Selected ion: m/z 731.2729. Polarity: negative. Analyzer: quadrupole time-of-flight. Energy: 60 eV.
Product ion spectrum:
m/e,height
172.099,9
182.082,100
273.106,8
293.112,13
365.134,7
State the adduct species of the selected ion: [2M-H]-. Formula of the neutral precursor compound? C15H21F3N2O5. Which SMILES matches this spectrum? O=C(O)CCN(CC1CCCO1)C(=O)C1CC(=O)N(CC(F)(F)F)C1.
